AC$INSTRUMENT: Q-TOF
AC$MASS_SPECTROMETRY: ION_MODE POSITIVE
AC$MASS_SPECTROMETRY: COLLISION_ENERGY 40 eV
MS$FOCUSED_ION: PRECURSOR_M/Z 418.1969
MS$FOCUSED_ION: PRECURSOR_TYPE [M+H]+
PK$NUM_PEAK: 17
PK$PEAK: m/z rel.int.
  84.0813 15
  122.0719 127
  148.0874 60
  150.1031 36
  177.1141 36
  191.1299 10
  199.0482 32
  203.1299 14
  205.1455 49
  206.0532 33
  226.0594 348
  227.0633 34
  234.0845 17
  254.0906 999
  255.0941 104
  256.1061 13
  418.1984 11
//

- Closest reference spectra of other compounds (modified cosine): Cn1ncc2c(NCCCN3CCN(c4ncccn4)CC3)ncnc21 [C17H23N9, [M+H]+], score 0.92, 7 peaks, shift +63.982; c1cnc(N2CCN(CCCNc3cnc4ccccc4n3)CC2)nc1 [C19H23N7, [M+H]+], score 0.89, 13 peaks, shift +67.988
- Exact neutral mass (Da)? 417.1889
- Top-ranked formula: C20H22F3N7
- List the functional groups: tertiary amine, benzene ring, piperazine, pyrimidine, trifluoromethyl
- What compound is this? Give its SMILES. C(CNc1nc(C(F)(F)F)nc2ccccc12)CN1CCN(c2ncccn2)CC1
